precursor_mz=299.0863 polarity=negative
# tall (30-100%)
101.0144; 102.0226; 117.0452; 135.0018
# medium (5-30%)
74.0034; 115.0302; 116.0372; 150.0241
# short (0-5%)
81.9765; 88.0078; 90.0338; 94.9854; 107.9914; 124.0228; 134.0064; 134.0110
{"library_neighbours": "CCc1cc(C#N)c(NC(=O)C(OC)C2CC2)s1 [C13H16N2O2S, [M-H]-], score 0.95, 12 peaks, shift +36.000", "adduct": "[M-H]-", "formula": "C16H16N2O2S", "precursor_ion": "C16H15N2O2S-", "fragments": "150.0241 C7H6N2S-; 135.0018 C6H3N2S-; 107.9914 C5H2NS-", "smiles": "CCc1cc(C#N)c(NC(=O)C(OC)c2ccccc2)s1", "instrument": "Bruker timsTOF Pro 2", "collision_energy": "60 eV", "ccs": "175.2"}
